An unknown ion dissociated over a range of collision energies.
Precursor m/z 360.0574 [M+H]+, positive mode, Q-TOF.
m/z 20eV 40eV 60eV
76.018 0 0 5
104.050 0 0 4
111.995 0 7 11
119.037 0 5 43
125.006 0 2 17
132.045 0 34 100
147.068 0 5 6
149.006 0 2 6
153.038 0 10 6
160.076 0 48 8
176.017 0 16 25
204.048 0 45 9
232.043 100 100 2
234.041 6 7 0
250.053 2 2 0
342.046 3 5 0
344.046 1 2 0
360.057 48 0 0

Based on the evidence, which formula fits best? C17H14ClN3O2S. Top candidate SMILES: c1(C(=O)Nc2ccc(Cl)cn2)csc(-c2ccc(OCC)cc2)n1.
